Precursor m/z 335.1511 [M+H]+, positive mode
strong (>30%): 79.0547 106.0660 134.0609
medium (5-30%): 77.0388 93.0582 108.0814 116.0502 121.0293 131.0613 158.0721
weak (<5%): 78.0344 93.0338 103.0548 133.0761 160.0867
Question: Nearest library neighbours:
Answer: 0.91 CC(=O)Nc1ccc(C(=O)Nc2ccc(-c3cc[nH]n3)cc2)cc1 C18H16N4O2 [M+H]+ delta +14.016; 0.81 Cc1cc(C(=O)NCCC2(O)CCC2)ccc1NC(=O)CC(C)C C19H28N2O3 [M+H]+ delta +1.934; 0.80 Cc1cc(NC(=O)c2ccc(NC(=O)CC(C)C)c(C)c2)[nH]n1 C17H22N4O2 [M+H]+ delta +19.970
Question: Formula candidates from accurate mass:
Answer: C12H18N10S (+0.5 ppm), C19H18N4O2 (+2.5 ppm), C15H24ClFN2O3 (-6.4 ppm), C16H19F5N2 (-9.0 ppm); 57 CHNOPSFCl formulas within 10 ppm
Question: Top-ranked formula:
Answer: C19H18N4O2
Question: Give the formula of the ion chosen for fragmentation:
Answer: C19H19N4O2+
Question: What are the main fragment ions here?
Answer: 134.0609 C8H8NO+; 131.0613 C8H7N2+; 106.0660 C7H8N+; 79.0547 C6H7+; 77.0388 C6H5+
Question: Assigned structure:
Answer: CC(=O)N(C)c1ccc(C(=O)Nc2ccc(-c3cc[nH]n3)cc2)cc1
Question: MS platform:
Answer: Bruker timsTOF Pro 2
Question: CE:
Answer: 60 eV
Question: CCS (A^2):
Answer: 175.5
